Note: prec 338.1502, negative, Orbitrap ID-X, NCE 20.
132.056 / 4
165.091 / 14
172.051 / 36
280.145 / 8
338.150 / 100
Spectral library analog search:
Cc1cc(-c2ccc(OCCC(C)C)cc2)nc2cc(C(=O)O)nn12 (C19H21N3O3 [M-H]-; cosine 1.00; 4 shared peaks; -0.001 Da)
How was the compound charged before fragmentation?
[M-H]-
Exact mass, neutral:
339.1583
Which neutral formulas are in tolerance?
C14H22ClN7O (+0.1 ppm), C9H19F2N9O3 (-1.2 ppm), C17H23F2N3S (-1.8 ppm), C19H21N3O3 (-2.4 ppm), C12H21N9OS (-4.4 ppm); 23 CHNOPSFCl formulas within 5 ppm
Neutral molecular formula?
C19H21N3O3
Proposed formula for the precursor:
C19H20N3O3-
Propose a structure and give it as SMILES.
CCCCOc1cccc(OCC(=O)Nc2nc3ccccc3[nH]2)c1
